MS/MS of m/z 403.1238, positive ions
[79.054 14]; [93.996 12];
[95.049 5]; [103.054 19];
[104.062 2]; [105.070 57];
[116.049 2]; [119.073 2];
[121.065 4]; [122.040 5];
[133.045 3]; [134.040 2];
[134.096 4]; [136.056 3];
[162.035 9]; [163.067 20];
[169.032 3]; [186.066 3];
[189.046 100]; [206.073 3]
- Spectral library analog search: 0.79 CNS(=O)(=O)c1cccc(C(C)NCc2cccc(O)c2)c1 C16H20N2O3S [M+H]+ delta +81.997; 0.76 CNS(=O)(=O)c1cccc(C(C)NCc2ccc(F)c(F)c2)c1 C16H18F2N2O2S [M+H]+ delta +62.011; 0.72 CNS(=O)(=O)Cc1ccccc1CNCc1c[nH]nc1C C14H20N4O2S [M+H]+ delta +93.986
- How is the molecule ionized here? [M+H]+
- Neutral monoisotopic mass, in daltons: 402.1162
- What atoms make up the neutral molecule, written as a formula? C19H19FN4O3S
- What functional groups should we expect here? amide, sulfonamide, benzene ring, pyrazole, aryl fluoride
- Which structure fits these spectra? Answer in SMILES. CNS(=O)(=O)c1cccc(C(C)NC(=O)c2cn[nH]c2-c2ccccc2F)c1
- Which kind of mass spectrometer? Orbitrap ID-X
- CE: NCE 60
